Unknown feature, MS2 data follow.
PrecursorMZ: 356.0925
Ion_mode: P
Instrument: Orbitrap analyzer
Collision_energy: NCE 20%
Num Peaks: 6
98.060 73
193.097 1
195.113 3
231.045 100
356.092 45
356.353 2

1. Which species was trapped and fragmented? [M+H]+
2. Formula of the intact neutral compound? C16H19Cl2N3O2
3. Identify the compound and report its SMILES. c1(Cl)cccc(Cl)c1N1CCN(C(=O)C2CCCC(=O)N2)CC1
4. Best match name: (6R)-6-[4-(2,6-dichlorophenyl)piperazine-1-carbonyl]piperidin-2-one
